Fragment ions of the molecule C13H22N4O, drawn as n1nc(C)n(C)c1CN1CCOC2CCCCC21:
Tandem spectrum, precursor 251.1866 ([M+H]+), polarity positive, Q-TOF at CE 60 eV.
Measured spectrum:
81.070 999 C6H9+
154.123 925 C9H16NO+
86.060 868 C4H8NO+
79.054 820 C6H7+
77.038 392 C6H5+
72.046 313 C3H6NO+
74.060 297 C3H8NO+
67.054 175 C5H7+
